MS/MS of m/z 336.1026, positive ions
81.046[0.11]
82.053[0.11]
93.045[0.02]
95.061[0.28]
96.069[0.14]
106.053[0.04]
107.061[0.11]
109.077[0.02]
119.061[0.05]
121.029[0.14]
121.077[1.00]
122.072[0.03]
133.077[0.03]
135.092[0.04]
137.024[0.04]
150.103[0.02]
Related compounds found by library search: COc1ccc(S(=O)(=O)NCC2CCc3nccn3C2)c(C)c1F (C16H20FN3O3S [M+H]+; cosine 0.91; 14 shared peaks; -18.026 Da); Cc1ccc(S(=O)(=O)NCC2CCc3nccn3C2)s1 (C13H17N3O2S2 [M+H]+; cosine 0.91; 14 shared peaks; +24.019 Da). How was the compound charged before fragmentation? [M+H]+. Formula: C15H17N3O4S. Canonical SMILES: O=S(=O)(NCC1CCc2nccn2C1)c1ccc2c(c1)OCO2. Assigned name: N-({5H,6H,7H,8H-imidazo[1,2-a]pyridin-6-yl}methyl)-1,3-dioxaindane-5-sulfonamide. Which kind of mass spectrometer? Bruker timsTOF Pro 2. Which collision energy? 60 eV. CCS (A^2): 253.4.
